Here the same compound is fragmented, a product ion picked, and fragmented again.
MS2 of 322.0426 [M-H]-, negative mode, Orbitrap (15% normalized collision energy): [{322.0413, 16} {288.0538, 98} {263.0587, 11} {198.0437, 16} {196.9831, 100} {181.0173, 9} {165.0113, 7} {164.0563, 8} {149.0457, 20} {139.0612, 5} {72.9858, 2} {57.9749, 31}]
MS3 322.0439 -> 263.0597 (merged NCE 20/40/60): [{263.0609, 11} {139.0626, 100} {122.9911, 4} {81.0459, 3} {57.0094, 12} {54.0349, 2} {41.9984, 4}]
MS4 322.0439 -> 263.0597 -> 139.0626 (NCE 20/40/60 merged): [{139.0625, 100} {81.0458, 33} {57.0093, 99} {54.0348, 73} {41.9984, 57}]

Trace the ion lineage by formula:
C12H12N5O2S2- -(CHNS)-> C11H11N4O2S-
formula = C12H13N5O2S2
smiles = Cn1nccc1C(=O)NC(=S)NNC(=O)Cc1cccs1
